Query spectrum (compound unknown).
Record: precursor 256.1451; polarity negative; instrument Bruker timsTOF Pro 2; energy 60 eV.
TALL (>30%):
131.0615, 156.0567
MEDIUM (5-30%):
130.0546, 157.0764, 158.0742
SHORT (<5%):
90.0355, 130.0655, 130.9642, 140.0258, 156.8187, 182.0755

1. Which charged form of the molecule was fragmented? [M-H]-
2. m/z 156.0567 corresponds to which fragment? C9H6N3-
3. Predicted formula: C15H19N3O
4. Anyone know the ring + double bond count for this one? 8
5. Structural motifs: alcohol; benzene ring; pyrimidine
6. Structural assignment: Cc1ccc2c(NC3CCC(O)CC3)ncnc2c1
7. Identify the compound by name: (1r,4r)-4-[(7-methylquinazolin-4-yl)amino]cyclohexan-1-ol
